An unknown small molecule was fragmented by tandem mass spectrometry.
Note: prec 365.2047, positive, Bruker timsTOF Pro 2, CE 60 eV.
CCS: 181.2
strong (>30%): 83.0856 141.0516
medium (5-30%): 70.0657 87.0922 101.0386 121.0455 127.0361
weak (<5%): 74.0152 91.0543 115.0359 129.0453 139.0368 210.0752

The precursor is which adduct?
[M+H]+
Which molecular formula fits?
C20H26F2N2O2
Which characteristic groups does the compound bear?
amide, benzene ring, pyrrolidine, aryl fluoride
Suggested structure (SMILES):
C1CCC(C(=O)N2CCC(NC(=O)CCc3cccc(F)c3F)C2)CC1
